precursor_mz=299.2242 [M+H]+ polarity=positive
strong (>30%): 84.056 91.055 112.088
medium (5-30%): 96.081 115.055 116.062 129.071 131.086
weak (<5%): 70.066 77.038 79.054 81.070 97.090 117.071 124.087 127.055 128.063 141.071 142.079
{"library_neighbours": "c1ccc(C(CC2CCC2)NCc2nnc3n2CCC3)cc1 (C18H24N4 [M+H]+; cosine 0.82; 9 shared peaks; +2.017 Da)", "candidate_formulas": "C17H31ClN2 (-2.2 ppm), C18H26N4 (+3.9 ppm), C17H30O4 (+8.4 ppm); 7 CHNOPSFCl formulas within 10 ppm", "formula": "C18H26N4", "diagnostic_ions": "91.055 = benzyl/tropylium", "smiles": "CCn1c(C)nnc1CNC1CCCC1Cc1ccccc1", "instrument": "Bruker timsTOF Pro 2", "collision_energy": "60 eV", "ccs": "172.1"}
